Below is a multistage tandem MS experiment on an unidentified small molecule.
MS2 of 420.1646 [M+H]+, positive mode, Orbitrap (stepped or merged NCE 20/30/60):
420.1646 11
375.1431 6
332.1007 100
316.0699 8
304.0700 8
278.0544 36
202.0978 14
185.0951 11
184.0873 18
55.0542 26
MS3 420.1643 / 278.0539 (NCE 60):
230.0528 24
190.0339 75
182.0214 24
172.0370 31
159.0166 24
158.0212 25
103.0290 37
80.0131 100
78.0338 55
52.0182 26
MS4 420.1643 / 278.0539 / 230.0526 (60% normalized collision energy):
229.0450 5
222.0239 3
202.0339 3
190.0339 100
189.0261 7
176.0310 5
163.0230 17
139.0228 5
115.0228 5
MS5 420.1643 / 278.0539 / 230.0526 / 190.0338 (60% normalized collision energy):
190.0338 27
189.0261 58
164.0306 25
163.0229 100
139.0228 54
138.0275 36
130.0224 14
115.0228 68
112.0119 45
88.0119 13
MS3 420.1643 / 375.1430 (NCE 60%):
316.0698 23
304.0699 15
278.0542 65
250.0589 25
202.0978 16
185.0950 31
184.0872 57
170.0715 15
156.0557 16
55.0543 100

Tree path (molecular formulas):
C20H21F3N5O2+, minus C7H14N2O gives C13H7F3N3O+
C20H21F3N5O2+, minus CH3NO gives C19H18F3N4O+
Formula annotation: C20H20F3N5O2. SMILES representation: CC(NCc1nc2ccc(Oc3cc(F)c(F)c(F)c3)nc2n1C1CCC1)C(N)=O.
